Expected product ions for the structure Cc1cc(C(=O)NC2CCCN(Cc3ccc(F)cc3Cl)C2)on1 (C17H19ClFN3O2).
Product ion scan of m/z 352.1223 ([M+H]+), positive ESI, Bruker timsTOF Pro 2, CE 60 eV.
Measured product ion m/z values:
peak 143.0064 I=100 [C7H5ClF+]
peak 107.0294 I=15 [C7H4F+]
peak 108.0369 I=8 [C7H5F+]
peak 116.9905 I=4
peak 83.0292 I=3
